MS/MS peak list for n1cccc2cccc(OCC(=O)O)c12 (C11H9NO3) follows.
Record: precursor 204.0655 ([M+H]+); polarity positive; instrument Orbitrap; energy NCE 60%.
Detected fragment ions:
Abundant [30-100%]: 117.057 [C8H7N+]; 128.049 [C9H6N+]; 145.052 [C9H7NO+]; 158.060 [C10H8NO+]
Less abundant [5-30%]: 146.060 [C9H8NO+]
Low abundance [0-5%]: 90.046; 95.049; 129.057 [C9H7N+]; 130.065 [C9H8N+]; 144.045 [C9H6NO+]
